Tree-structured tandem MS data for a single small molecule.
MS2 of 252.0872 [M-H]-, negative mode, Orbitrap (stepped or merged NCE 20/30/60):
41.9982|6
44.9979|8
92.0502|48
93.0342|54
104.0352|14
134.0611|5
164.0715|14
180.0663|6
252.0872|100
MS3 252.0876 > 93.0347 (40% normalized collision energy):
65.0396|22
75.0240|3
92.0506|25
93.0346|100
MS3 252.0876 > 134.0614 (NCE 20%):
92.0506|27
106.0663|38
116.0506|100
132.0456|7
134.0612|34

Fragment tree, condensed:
C12H14NO5- -(C6H9NO4)-> C6H5O-
C12H14NO5- -(C4H6O4)-> C8H8NO-
Which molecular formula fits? C12H15NO5
Putative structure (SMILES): CC(Oc1ccccc1)C(=O)NCC(O)C(=O)O
